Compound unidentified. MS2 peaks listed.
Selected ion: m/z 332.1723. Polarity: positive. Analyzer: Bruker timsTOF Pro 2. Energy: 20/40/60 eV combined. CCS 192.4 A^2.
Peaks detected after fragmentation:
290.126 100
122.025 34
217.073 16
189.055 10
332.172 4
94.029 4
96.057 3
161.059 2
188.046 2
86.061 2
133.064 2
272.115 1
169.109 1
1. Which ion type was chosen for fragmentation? [M+H]+
2. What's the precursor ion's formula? C16H22N5O3+
3. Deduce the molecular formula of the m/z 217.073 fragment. C10H9N4O2+
4. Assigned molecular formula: C16H21N5O3
5. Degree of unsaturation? 9
6. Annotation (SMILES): C(C(=O)N(C)C)n1cc(NC(=O)c2ccc(OC(C)C)nc2)cn1
7. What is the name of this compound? N-{1-[(dimethylcarbamoyl)methyl]-1H-pyrazol-4-yl}-6-(propan-2-yloxy)pyridine-3-carboxamide
